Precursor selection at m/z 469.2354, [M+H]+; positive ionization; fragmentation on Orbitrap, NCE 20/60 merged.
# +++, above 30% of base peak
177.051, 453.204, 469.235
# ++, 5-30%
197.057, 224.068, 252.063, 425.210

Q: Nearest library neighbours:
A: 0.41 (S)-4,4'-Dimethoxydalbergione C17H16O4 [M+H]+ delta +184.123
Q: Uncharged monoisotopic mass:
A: 468.2274
Q: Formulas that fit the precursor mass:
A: C32H33FS (-1.2 ppm), C17H34F5N4O3P (-1.6 ppm), C27H28N6O2 (+1.6 ppm), C26H33ClN4O2 (-2.3 ppm), C24H32ClF3N4 (+2.9 ppm); 88 CHNOPSFCl formulas within 5 ppm
Q: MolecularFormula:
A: C27H28N6O2
Q: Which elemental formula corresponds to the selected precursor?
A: C27H29N6O2+
Q: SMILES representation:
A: [nH]1c(-c2ccc3nc(-c4ccc(OC)c(OC)c4)[nH]c3c2)nc2ccc(N3CCN(C)CC3)cc12
